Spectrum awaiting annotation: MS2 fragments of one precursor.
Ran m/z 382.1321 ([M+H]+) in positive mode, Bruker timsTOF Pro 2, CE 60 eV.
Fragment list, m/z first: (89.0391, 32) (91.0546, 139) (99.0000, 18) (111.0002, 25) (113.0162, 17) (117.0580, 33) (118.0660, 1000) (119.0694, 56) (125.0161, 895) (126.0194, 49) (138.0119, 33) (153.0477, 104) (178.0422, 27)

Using [M+H]+, the arithmetic 382.1321 - 1.0073 gives 381.1248 Da for M.
118 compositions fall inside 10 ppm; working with C21H20ClN3O2 (+1.1 ppm; RDBE 13).
Going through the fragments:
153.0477 C9H10Cl+, loss of C12H11N3O2
125.0161 C7H6Cl+, loss of C14H15N3O2; chlorobenzyl
118.0660 C8H8N+, loss of C13H13ClN2O2
117.0580 C8H7N+, loss of C13H14ClN2O2
91.0546 C7H7+, loss of C14H14ClN3O2; benzyl/tropylium
89.0391 C7H5+, loss of C14H16ClN3O2
Substructure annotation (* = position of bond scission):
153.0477 *C(C)(C)c1ccc(Cl)cc1
118.0660 *C1Cc2ccccc2N1*
117.0580 *C1Cc2ccccc2N1*
91.0546 *Cc1ccccc1*
Record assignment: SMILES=CC(=O)N1c2ccccc2CC1c1nc(C(C)(C)c2ccc(Cl)cc2)no1; formula=C21H20ClN3O2
Positional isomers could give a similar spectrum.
